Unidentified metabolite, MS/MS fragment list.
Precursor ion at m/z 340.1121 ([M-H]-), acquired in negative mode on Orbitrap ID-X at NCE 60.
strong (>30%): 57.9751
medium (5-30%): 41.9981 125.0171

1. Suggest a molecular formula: C18H19N3O2S
2. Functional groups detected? amide, benzene ring
3. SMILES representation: CCOc1ccc2ccccc2c1C1NC(=S)NC(C)=C1C(N)=O
